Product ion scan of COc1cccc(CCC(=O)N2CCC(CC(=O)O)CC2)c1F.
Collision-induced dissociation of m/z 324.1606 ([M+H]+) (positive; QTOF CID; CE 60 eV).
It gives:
139.0560:100[C8H8FO+] 82.0656:89[C5H8N+] 109.0455:54[C7H6F+] 138.0483:35[C8H7FO+] 77.0388:24[C6H5+] 103.0547:23[C8H7+] 96.0373:17[C6H5F+] 153.0717:16[C9H10FO+] 91.0542:13[C7H7+] 83.0293:12[C5H4F+] 124.0322:11[C7H5FO+] 81.0700:10[C6H9+] 83.0497:10[C5H7O+] 79.0555:9 121.0454:7[C8H6F+] 85.0649:7[C5H9O+]
